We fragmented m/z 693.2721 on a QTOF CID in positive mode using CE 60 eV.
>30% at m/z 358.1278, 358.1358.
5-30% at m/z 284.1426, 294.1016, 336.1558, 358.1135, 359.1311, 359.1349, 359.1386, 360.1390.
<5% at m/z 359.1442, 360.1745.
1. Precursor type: [2M+Na]+
2. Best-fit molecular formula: C15H21N5O2S
3. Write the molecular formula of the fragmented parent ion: C30H42N10NaO4S2+
4. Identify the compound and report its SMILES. CC(C)n1cnnc1C1CCCN(S(=O)(=O)c2cccnc2)C1
